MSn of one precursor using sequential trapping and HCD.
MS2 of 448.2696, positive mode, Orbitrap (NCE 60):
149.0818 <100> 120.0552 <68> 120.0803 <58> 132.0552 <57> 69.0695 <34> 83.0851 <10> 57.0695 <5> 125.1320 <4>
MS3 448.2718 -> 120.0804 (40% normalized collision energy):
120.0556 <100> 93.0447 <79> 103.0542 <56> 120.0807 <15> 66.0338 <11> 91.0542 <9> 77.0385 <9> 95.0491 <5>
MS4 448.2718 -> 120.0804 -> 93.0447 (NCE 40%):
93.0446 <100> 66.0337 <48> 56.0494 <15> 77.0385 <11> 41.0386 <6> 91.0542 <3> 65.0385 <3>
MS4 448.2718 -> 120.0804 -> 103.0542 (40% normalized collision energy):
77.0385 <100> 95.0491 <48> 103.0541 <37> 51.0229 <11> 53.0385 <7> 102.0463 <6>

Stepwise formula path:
C26H34N5O2+ -(C18H24N4O2)-> C8H10N+ -(H3N)-> C8H7+
Question: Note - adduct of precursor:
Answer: [M+H]+
Question: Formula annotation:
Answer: C26H33N5O2
Question: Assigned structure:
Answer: CC(C)C1CCC(C(=O)NC(Cc2ccccc2)C(=O)NCc2nnc3ccccn23)CC1
